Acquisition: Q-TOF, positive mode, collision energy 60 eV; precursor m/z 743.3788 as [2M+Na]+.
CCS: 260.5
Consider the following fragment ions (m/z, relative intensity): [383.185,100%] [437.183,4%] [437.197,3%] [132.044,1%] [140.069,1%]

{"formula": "C22H24N4O", "groups": "amide, benzene ring", "name": "N-cyclopropyl-1-methyl-N-[3-(2-methylphenyl)cyclobutyl]-1H-1,2,3-benzotriazole-5-carboxamide", "smiles": "Cc1ccccc1C1CC(N(C(=O)c2ccc3c(c2)nnn3C)C2CC2)C1"}
